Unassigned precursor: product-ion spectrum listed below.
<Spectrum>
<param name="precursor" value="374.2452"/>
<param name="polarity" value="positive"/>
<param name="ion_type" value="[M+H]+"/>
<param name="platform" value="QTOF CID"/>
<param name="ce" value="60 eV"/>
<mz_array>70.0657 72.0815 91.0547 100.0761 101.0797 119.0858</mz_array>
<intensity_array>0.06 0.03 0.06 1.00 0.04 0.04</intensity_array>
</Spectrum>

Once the [M+H]+ adduct is accounted for, M = 374.2452 - 1.0073 = 373.2379 Da.
Accurate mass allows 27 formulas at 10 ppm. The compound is C21H31N3O3 (+3.7 ppm, 8 rings plus double bonds).
Identify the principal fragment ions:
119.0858 C9H11+, loss of C12H21N3O3
100.0761 C5H10NO+, loss of C16H22N2O2; methylene-morpholinium
72.0815 C4H10N+, loss of C17H22N2O3
70.0657 C4H8N+, loss of C17H24N2O3
Substructures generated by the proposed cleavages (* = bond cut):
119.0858 *C(C)(C)c1ccccc1
100.0761 *CN1CCOCC1
Correct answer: CC(C)(CC(=O)N1CCN(C(=O)CN2CCOCC2)CC1)c1ccccc1 with formula C21H31N3O3
